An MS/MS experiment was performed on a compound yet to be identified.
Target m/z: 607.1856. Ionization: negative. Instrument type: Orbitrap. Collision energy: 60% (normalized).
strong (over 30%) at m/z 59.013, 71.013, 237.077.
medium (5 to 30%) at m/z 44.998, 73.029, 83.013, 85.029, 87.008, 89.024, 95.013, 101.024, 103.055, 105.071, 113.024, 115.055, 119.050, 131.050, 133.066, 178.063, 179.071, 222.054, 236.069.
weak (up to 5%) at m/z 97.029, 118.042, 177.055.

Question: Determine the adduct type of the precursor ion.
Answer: [M+HCOO]-
Question: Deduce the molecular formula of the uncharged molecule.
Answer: C24H34O15
Question: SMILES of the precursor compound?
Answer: COc1cc(C=CC(=O)OC2C(O)C(CO)OC2(CO)OC2OC(CO)C(O)C(O)C2O)cc(OC)c1OC
Question: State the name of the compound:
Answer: Glomeratose A
Question: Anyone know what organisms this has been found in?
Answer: Polygala sibirica, Polygala glomerata, Asemeia floribunda
